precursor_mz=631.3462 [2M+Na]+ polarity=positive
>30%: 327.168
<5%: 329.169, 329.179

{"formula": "C17H24N2O3", "fragments": "327.168 C17H24N2NaO3+", "instrument": "Bruker timsTOF Pro 2", "collision_energy": "stepped 20/40/60 eV", "ccs": "251.3"}
